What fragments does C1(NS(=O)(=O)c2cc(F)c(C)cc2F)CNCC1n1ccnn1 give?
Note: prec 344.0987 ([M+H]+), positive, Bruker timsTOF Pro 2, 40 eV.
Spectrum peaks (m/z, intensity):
68.050 (15) = C4H6N+ / 81.045 (13) / 82.053 (100) = C4H6N2+ / 83.061 (86) = C4H7N2+ / 95.061 (12) / 97.040 (10) / 110.072 (6) = C5H8N3+ / 124.088 (6) / 125.095 (19) / 127.036 (12) = C7H5F2+ / 140.082 (7) / 190.998 (7) = C7H5F2O2S+
CCS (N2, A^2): 174.9
